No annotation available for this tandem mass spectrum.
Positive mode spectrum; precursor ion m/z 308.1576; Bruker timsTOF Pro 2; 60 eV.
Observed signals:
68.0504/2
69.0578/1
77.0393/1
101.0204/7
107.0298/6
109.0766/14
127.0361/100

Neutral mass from [M+H]+: 308.1576 - 1.0073 = 307.1503 Da.
formula_candidates=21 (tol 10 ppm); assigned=C16H19F2N3O; error=+2.3 ppm; rdbe=8
Fragment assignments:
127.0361 C7H5F2+, loss of C9H15N3O
109.0766 C6H9N2+, loss of C10H11F2NO
Cleaved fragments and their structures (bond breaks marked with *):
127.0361 *C(*)c1cc(F)ccc1F
109.0766 *Cc1c(C)n[nH]c1C
Everything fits N-[1-(2,5-difluorophenyl)propyl]-2-(3,5-dimethyl-1H-pyrazol-4-yl)acetamide, C16H19F2N3O, SMILES CCC(NC(=O)Cc1c(C)n[nH]c1C)c1cc(F)ccc1F.
